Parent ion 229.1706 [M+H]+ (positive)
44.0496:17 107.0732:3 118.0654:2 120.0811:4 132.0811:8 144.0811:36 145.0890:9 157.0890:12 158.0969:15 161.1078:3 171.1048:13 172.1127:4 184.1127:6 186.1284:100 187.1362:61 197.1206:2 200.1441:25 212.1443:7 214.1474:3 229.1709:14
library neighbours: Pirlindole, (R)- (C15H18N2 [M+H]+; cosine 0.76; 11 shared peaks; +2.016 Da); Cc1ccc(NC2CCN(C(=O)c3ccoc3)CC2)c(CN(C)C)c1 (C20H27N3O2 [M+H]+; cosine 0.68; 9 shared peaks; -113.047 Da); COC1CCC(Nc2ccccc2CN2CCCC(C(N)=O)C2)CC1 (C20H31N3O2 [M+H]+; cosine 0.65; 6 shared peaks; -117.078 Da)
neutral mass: 228.1626
formula: C15H20N2
smiles: c1cc2c3c(c1)C1CCCC1CN3CCNC2
name: Vabicaserin
instrument: Orbitrap ID-X
collision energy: NCE 45%
